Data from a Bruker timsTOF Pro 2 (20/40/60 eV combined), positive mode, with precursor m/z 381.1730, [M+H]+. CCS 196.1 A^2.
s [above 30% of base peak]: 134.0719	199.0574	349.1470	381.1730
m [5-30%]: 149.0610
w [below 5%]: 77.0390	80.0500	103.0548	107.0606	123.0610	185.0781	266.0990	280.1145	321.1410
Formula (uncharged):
C18H22F2N4O3
Proper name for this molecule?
4-(difluoromethoxy)-N-[2-(methoxymethyl)-5H,6H,7H,8H-[1,2,4]triazolo[1,5-a]pyridin-6-yl]-3,5-dimethylbenzamide
Tentative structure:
C1CC(NC(=O)c2cc(C)c(OC(F)F)c(C)c2)Cn2nc(COC)nc21
